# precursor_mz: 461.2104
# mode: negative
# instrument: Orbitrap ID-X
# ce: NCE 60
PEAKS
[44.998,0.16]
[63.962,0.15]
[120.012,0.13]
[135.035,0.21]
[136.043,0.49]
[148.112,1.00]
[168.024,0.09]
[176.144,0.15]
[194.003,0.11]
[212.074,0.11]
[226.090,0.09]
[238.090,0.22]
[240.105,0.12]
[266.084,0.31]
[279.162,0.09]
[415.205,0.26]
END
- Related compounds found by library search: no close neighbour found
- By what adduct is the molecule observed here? [M+HCOO]-
- Possible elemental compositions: C21H34FO5P (-1.4 ppm), C23H32N2O3S (-2.8 ppm), C15H34ClFN6O2S (-3.5 ppm), C23H29F5O (-4.0 ppm), C16H32N8OS2 (-4.5 ppm); 49 CHNOPSFCl formulas within 5 ppm
- Formula: C23H32N2O3S
- Molecular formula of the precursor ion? C24H33N2O5S-
- Assign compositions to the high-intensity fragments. 415.205 C23H31N2O3S-; 266.084 C13H16NO3S-; 238.090 C12H16NO2S-; 148.112 C10H14N-; 136.043 C4H10NO2S-
- Annotated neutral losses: CH2O2 (formic acid from the adduct) to 415.205
- Inferred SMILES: CCc1cccc(CC)c1NC(=O)CCc1ccc(S(=O)(=O)NC(C)(C)C)cc1
